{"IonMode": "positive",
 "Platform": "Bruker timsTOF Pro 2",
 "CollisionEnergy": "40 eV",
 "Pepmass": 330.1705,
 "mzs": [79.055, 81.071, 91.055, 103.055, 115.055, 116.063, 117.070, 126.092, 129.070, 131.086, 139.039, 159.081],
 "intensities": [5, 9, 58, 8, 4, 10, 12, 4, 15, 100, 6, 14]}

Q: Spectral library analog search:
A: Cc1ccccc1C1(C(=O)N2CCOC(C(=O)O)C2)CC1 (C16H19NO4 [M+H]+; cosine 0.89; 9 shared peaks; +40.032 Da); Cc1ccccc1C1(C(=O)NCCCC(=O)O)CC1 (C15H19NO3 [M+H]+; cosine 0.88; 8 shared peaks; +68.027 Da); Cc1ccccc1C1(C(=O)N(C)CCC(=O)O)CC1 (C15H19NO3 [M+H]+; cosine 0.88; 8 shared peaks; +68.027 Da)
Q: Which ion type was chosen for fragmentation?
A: [M+H]+
Q: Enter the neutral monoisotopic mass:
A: 329.1627
Q: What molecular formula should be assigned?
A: C19H23NO4
Q: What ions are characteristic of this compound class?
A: 91.055 = benzyl/tropylium
Q: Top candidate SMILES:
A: O=C(N1CC2COCCC2(C(=O)O)C1)C1(Cc2ccccc2)CC1
